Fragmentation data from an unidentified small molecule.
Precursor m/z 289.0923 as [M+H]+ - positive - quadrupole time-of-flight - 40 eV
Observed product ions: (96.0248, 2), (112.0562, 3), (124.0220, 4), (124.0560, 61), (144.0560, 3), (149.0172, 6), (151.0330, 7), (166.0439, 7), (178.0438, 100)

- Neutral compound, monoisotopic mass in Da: 288.0845
- Elemental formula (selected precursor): C14H14FN4S+
- Propose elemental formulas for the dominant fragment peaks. 178.0438 C8H8N3S+; 166.0439 C7H8N3S+; 151.0330 C7H7N2S+; 149.0172 C7H5N2S+; 124.0560 C7H7FN+
- Suggest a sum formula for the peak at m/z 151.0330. C7H7N2S+
- Loss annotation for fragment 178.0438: C6H6FN
- Formula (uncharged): C14H13FN4S
- Hydrogen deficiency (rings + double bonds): 10
- Which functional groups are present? aniline nitrogen, pyridine, thiophene, pyrimidine, aryl fluoride
- Structure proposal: c1cnc(CCNc2ncnc3sc(C)cc23)c(F)c1
